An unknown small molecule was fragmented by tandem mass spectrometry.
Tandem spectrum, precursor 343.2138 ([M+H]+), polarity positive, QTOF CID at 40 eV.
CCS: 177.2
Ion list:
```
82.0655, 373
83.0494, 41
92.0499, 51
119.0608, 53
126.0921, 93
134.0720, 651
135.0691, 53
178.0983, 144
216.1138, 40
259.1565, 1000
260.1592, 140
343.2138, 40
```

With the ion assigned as [M+H]+, the free molecule has mass 343.2138 - 1.0073 = 342.2065.
How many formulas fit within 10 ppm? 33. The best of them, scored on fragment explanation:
C17H31N2O3P -2.1 ppm, 95%
C18H31ClN2O2 -2.6 ppm, 93%
C19H26N4O2 +2.8 ppm, 95%
C14H27ClN8 +5.3 ppm, 95%
C17H25F3N4 +9.9 ppm, 93%
Fragment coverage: C19H26N4O2 equals C14H27ClN8. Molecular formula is C19H26N4O2 (+2.8 ppm, RDBE 9).
Top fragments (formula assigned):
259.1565 C14H19N4O+, loss of C5H8O
216.1138 C12H14N3O+, loss of C7H13NO
178.0983 C9H12N3O+, loss of C10H15NO
134.0720 C7H8N3+, loss of C12H19NO2
126.0921 C7H12NO+, loss of C12H15N3O
119.0608 C7H7N2+, loss of C12H20N2O2
92.0499 C6H6N+, loss of C13H21N3O2
83.0494 C5H7O+, loss of C14H20N4O
82.0655 C5H8N+, loss of C14H19N3O2
Candidate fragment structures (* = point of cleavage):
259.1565 *N1CCC(Cc2nc(-c3cccc(C)n3)no2)CC1
92.0499 *c1cccc(C)n1
83.0494 *C(=O)CCCC
82.0655 *C1CCN(*)CC1
Record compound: 1-(4-{[3-(6-methylpyridin-2-yl)-1,2,4-oxadiazol-5-yl]methyl}piperidin-1-yl)pentan-1-one [C19H26N4O2] n1oc(CC2CCN(C(=O)CCCC)CC2)nc1-c1cccc(C)n1
